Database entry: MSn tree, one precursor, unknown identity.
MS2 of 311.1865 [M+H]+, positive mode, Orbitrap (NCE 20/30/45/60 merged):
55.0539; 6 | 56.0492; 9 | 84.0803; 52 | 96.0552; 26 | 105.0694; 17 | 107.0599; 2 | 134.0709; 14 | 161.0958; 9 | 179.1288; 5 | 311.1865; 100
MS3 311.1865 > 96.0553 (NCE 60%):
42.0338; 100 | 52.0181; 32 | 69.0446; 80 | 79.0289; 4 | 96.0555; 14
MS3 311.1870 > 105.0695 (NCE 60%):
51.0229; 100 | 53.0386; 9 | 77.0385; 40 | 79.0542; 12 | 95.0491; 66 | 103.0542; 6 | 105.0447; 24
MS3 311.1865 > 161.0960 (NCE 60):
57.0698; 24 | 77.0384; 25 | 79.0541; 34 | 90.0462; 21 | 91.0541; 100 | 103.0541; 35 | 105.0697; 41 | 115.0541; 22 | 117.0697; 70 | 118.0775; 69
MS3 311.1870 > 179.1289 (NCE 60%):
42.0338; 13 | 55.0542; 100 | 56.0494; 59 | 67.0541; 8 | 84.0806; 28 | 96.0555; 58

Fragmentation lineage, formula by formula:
C18H23N4O+ -(C14H17NO)-> C4H6N3+
C18H23N4O+ -(C10H14N4O)-> C8H9+
C18H23N4O+ -(C7H10N4)-> C11H13O+
C18H23N4O+ -(C9H8O)-> C9H15N4+
Suggest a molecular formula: C18H22N4O. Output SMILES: O=C(CCc1ccccc1)N1CCC(Nc2ccncn2)CC1.
